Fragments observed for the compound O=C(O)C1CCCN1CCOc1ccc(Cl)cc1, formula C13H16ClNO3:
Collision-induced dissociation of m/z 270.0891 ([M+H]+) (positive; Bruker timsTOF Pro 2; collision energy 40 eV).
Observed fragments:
> mass 96.081 | RelativeIntensity 100 | assignment C6H10N+
> mass 97.089 | RelativeIntensity 79 | assignment C6H11N+
> mass 224.084 | RelativeIntensity 54 | assignment C12H15ClNO+
> mass 70.066 | RelativeIntensity 40 | assignment C4H8N+
> mass 82.066 | RelativeIntensity 21 | assignment C5H8N+
> mass 91.055 | RelativeIntensity 14 | assignment C7H7+
> mass 155.026 | RelativeIntensity 13 | assignment C8H8ClO+
> mass 142.087 | RelativeIntensity 12 | assignment C7H12NO2+
